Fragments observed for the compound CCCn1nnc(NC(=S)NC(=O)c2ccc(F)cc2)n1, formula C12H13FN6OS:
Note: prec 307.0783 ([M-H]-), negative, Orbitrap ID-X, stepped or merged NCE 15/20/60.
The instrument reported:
41.9981:31 57.9752:7 120.0250:7 138.0353:100 163.0306:95 208.0103:16 245.0835:7 279.0714:7
